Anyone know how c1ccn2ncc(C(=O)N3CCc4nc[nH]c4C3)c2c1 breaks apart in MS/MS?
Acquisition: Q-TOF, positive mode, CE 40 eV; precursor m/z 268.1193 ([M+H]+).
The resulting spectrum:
0-5%: m/z 95.0605 [C5H7N2+] 90.0339 [C6H4N+]
5-30%: m/z 117.0446 [C7H5N2+] 107.0605 [C6H7N2+] 80.0496 [C5H6N+]
30-100%: m/z 145.0399 [C8H5N2O+]
Collision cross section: 166.8
